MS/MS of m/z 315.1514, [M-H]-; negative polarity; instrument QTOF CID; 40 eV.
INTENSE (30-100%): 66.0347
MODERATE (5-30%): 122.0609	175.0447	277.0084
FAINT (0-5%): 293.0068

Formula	C18H21FN2O2
Name	N-[4-(4-fluorophenyl)oxan-4-yl]-2-(1H-pyrrol-1-yl)propanamide
Smiles	CC(C(=O)NC1(c2ccc(F)cc2)CCOCC1)n1cccc1
